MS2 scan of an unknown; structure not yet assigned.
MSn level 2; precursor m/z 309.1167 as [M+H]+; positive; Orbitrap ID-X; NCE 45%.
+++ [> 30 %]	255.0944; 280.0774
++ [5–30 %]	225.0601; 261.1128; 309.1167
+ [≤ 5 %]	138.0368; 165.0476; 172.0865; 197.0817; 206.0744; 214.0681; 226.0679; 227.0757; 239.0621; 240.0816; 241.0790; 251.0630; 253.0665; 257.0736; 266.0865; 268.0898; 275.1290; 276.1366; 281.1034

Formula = C17H16N4S
Smiles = CCc1cc2c(s1)-n1c(C)nnc1CN=C2c1ccccc1
Name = Deschloroetizolam
